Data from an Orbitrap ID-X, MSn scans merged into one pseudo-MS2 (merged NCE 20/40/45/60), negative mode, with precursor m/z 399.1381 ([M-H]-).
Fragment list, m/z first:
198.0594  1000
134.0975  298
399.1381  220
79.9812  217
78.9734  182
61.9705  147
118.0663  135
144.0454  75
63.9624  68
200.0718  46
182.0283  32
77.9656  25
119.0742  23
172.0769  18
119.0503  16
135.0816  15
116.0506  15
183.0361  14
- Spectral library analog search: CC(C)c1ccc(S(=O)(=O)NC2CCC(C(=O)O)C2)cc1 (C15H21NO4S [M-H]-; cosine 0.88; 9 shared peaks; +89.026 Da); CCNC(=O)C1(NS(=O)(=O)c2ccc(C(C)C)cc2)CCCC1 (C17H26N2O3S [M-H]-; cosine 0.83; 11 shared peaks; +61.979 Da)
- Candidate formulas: C16H22ClF5N4 (+0.2 ppm), C21H24N2O4S (-0.8 ppm), C12H23F6N4O2P (-2.3 ppm), C22H25FN2S2 (+2.6 ppm), C15H27Cl2F5N2 (-4.4 ppm); 79 CHNOPSFCl formulas within 5 ppm
- Anyone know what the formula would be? C21H24N2O4S
- Enter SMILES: CC(C)c1cccc(S(=O)(=O)NC(=O)CCC2Cc3ccccc3NC2=O)c1
